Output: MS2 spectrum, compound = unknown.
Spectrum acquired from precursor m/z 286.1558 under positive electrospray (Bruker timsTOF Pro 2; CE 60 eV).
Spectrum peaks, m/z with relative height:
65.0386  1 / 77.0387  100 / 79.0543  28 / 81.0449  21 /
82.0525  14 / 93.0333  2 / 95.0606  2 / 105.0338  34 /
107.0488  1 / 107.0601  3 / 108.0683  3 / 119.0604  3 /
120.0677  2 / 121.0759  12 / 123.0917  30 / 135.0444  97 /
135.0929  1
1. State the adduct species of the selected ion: [M+H]+
2. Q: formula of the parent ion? C16H20N3O2+
3. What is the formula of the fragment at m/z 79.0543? C6H7+
4. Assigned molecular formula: C16H19N3O2
5. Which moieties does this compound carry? secondary amine, benzene ring, imidazole
6. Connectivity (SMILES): c1cc(CNCC2CCCn3ccnc32)c2c(c1)OCO2
